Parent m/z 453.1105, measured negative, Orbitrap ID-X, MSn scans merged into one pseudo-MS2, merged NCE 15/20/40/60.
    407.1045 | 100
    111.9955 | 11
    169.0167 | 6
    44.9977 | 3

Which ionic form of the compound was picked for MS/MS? [M+HCOO]-. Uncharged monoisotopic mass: 408.1120. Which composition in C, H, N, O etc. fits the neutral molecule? C19H22Cl2N4O2. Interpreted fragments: 407.1045 C19H21Cl2N4O2-; 169.0167 C7H6ClN2O-; 111.9955 C5H3ClN-. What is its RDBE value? 10. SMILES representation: CC(C)CC(CN(C)C(=O)c1ccncc1Cl)NC(=O)c1ccncc1Cl.
